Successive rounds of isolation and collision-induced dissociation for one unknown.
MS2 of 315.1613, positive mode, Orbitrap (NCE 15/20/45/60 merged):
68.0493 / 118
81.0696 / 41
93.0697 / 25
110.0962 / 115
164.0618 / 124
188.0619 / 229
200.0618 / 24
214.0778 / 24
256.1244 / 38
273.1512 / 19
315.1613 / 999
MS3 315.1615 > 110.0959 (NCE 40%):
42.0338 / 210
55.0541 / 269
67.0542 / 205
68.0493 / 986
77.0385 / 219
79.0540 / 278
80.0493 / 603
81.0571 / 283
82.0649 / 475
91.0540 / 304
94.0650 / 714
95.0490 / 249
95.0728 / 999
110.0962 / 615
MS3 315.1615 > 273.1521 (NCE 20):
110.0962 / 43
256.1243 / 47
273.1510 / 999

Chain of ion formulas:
C17H20FN4O+ -(C10H8FN3O)-> C7H12N+
C17H20FN4O+ -(C2H2O)-> C15H18FN4+
What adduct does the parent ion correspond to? [M+H]+. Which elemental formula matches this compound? C17H19FN4O. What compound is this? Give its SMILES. CC(=O)N1CC2CC(C)N(c3ncnc4cc(F)ccc34)C2C1. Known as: 1-[1-(7-fluoroquinazolin-4-yl)-2-methyl-octahydropyrrolo[2,3-c]pyrrol-5-yl]ethan-1-one.
